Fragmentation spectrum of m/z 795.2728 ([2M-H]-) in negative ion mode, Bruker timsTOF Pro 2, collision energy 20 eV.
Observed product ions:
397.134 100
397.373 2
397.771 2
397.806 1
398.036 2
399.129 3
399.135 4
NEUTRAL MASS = 398.1413
FORMULA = C20H22N4O3S
RDBE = 12
